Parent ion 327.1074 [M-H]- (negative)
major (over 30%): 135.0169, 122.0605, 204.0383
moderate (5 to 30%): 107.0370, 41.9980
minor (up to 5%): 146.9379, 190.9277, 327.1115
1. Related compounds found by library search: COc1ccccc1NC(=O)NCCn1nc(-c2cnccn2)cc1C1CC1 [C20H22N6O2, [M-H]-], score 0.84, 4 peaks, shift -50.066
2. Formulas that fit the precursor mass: C14H15F3N4O2 (-0.1 ppm), C11H16F4N4O3 (-3.6 ppm), C13H19F3O6 (+4.0 ppm), C18H23Cl2F (-4.3 ppm); 32 CHNOPSFCl formulas within 5 ppm
3. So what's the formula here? C14H15F3N4O2
4. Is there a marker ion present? 41.9980 = cyanate
5. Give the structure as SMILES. COc1cccc(NC(=O)NCCn2ccc(C(F)(F)F)n2)c1
6. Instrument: Orbitrap ID-X
7. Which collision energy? 20% (normalized)
